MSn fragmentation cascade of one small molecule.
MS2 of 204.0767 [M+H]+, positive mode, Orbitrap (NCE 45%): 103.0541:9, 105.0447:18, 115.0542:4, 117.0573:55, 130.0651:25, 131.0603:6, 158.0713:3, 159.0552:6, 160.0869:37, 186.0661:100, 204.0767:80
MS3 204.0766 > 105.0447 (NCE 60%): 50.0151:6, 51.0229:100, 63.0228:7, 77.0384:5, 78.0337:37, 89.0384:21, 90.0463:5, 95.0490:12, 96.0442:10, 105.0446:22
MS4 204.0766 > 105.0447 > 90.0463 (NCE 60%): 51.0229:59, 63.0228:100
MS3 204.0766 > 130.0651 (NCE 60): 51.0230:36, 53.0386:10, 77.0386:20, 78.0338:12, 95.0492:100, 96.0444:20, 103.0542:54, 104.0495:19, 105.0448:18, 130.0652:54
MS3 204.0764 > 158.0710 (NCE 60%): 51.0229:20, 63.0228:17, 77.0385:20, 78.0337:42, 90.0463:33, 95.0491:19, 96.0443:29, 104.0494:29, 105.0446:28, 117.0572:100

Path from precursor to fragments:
C10H10N3O2+ -(CH2O2)-> C9H8N3+
Give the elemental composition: C10H9N3O2
SMILES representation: Cn1cc(C(=O)O)c(-c2cccnc2)n1
